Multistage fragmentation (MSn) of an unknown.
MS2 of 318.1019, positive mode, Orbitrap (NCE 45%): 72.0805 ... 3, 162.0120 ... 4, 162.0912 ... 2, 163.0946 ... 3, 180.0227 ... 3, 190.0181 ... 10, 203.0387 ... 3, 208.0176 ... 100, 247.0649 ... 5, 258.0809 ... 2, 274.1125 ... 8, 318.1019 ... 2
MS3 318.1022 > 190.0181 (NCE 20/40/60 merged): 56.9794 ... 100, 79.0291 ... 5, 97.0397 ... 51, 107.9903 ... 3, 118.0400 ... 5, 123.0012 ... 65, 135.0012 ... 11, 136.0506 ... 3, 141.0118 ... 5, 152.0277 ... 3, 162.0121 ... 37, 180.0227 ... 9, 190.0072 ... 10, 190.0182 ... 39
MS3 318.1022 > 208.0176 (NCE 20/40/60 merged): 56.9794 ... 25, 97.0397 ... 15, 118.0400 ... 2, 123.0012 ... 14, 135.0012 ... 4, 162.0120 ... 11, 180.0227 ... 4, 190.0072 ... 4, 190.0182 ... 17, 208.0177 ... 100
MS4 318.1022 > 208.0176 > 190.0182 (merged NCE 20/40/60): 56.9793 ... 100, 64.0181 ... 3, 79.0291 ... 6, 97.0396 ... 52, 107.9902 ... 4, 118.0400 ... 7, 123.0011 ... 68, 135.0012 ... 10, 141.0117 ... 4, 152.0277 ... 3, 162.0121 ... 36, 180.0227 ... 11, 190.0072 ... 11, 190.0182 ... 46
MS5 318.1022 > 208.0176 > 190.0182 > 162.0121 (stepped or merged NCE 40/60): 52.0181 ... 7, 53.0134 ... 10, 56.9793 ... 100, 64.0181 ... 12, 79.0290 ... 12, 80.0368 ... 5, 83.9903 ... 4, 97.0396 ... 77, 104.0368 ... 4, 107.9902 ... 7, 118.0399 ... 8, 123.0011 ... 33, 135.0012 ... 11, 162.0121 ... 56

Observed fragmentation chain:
C14H16N5O2S+ -(C6H10N2)-> C8H6N3O2S+
{"adduct": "[M+H]+", "formula": "C14H15N5O2S", "smiles": "CC1CN(C(=O)c2csc(-c3ncccn3)n2)CC(=O)N1C"}
